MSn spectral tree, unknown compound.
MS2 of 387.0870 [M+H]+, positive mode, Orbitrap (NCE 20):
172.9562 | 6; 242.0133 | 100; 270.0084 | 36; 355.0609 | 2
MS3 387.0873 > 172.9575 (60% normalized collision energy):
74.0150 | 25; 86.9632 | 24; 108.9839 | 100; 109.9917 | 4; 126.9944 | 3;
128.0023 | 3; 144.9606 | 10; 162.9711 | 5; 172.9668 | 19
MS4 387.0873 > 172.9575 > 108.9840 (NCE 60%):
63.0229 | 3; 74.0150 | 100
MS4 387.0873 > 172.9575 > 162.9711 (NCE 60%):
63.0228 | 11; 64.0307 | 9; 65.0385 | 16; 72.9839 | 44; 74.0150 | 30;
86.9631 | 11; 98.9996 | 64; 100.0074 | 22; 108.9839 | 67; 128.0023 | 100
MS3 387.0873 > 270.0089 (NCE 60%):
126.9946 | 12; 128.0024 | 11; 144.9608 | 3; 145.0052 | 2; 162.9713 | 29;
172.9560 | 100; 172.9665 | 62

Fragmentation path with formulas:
C17H21Cl2N2O4+ -(C5H11NO2)-> C12H10Cl2NO2+
- What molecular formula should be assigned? C17H20Cl2N2O4
- Output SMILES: COC(=O)C(C)CNC(=O)C1CCCN1C(=O)c1cc(Cl)cc(Cl)c1
- What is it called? methyl 3-{[1-(3,5-dichlorobenzoyl)pyrrolidin-2-yl]formamido}-2-methylpropanoate
